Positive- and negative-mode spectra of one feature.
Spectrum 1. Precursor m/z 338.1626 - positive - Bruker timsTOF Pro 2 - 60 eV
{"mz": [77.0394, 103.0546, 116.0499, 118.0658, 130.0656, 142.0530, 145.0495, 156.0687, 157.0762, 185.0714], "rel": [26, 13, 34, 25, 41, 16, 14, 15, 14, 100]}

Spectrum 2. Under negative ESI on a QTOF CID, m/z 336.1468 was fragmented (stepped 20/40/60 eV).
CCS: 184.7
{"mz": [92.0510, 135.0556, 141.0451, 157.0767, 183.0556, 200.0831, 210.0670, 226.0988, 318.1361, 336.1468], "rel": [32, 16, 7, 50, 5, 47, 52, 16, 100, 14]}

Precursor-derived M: 337.1553 from 338.1626 as [M+H]+; 337.1541 from 336.1468 as [M-H]-.
{"formula": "C18H19N5O2", "fragments": "from the [M+H]+ precursor, 185.0714 C11H9N2O+, 157.0762 C10H9N2+, 156.0687 C10H8N2+, 142.0530 C9H6N2+, 77.0394 C6H5+", "name": "N-[(1S,2R,3R)-3-hydroxy-2-(1H-pyrazol-1-yl)cyclobutyl]-5-methyl-1-phenyl-1H-pyrazole-4-carboxamide", "smiles": "Cc1c(C(=O)NC2CC(O)C2n2cccn2)cnn1-c1ccccc1"}
